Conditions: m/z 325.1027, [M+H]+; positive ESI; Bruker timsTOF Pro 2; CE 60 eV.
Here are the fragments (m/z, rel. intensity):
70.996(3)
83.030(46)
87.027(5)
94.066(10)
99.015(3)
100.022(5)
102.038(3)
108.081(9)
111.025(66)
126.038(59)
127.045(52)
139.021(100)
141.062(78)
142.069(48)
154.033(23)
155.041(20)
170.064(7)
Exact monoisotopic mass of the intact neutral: 324.0944
What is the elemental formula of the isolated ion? C15H18FN2O3S+
What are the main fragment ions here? 142.069 C7H12NS+; 139.021 C7H7OS+; 127.045 C6H9NS+; 111.025 C6H4FO+; 100.022 C4H6NS+; 83.030 C5H4F+
Identify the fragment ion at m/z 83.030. C5H4F+
What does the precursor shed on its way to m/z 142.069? C8H6FNO3
MolecularFormula: C15H17FN2O3S
Ring/double-bond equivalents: 8
Substructures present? amide; phenol; alcohol; benzene ring; thiazole; aryl fluoride
Structure, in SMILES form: CC(C)c1nc(C(CO)NC(=O)c2ccc(O)c(F)c2)cs1
Which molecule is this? 3-fluoro-4-hydroxy-N-{2-hydroxy-1-[2-(propan-2-yl)-1,3-thiazol-4-yl]ethyl}benzamide
